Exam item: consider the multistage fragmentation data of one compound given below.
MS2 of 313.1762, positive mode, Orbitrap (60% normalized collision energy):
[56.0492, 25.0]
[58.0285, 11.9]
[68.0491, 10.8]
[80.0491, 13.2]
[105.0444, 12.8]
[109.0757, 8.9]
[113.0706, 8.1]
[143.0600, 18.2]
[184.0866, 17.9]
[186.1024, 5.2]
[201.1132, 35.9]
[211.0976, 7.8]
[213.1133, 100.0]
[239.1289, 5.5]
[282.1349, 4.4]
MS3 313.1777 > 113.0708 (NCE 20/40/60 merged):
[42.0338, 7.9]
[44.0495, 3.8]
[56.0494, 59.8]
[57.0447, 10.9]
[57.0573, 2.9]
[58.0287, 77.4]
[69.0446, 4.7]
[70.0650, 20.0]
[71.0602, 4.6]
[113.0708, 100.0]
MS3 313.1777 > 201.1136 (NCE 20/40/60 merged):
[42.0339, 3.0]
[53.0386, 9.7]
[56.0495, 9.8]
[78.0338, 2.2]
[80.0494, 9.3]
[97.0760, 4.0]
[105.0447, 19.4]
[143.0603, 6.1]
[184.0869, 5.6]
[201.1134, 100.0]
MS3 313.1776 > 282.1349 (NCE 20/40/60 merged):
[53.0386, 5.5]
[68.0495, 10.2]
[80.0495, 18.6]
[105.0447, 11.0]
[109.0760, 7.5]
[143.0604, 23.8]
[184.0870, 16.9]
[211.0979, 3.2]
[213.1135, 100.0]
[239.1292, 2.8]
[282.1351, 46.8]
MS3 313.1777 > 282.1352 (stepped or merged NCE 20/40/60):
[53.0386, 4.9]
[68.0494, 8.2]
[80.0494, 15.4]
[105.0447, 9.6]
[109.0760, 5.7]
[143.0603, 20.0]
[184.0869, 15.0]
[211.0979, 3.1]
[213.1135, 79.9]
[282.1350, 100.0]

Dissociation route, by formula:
C16H21N6O+ -(C11H12N4)-> C5H9N2O+
C16H21N6O+ -(C5H8N2O)-> C11H13N4+
C16H21N6O+ -(CH5N)-> C15H16N5O+
C16H21N6O+ -(CH5N)-> C15H16N5O+
Adduct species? [M+H]+. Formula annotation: C16H20N6O. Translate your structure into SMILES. CNC(=O)NC1CN(c2nc(-c3ccncc3)nc(C)c2C)C1.
